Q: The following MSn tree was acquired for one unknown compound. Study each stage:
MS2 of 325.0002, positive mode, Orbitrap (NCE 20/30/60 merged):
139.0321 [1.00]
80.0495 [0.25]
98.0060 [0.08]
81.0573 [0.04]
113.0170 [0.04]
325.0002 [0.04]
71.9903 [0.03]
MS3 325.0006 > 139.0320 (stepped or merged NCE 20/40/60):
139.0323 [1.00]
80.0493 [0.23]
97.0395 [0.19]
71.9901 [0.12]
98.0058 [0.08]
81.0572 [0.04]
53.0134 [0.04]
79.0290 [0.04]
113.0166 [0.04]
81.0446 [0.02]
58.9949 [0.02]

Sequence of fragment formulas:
C13H14BrN2OS+ -(C7H7BrO)-> C6H7N2S+
Adduct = [M+H]+
Formula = C13H13BrN2OS
Smiles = Cc1cc(Br)ccc1OCCSc1ncccn1
